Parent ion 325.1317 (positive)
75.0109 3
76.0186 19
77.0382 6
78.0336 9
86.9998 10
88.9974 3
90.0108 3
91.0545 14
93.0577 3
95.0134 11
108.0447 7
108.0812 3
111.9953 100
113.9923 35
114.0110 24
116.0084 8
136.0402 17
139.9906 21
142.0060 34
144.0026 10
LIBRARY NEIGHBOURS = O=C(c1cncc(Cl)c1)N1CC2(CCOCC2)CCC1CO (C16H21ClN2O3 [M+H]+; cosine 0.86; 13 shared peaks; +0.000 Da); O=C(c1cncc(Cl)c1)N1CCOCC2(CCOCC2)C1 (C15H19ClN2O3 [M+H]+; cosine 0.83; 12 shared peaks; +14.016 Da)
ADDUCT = [M+H]+
FORMULA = C16H21ClN2O3
FRAGMENTS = 142.0060 C6H5ClNO+, 139.9906 C6H3ClNO+, 114.0110 C5H5ClN+, 111.9953 C5H3ClN+, 95.0134 C5H3O2+, 91.0545 C7H7+, 78.0336 C5H4N+, 76.0186 C5H2N+
SMILES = n1cc(Cl)cc(C(=O)N2CC(C)OC3(CCOC(C)C3)C2)c1
INSTRUMENT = Bruker timsTOF Pro 2
COLLISION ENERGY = 60 eV
CCS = 181.2
